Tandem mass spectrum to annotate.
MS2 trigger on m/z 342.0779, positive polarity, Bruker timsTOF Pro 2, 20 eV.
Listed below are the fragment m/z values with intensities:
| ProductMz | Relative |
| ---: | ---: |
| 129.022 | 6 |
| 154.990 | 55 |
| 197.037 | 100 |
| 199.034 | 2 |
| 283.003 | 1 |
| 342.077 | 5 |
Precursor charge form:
[M+H]+
Monoisotopic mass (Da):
341.0698
Parent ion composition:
C15H18Cl2N3O2+
Identify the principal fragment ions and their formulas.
197.037 C10H10ClO2+, 154.990 C7H4ClO2+, 129.022 C5H6ClN2+
Write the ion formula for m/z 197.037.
C10H10ClO2+
Which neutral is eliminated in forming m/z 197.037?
C5H8ClN3
Candidate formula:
C15H17Cl2N3O2
RDB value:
8
Contained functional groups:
amide, benzene ring, pyrazole, aryl chloride
Which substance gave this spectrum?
2-chloro-N-[(4-chloro-1-methyl-1H-pyrazol-3-yl)methyl]-4-(propan-2-yloxy)benzamide
Compound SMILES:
CC(C)Oc1ccc(C(=O)NCc2nn(C)cc2Cl)c(Cl)c1
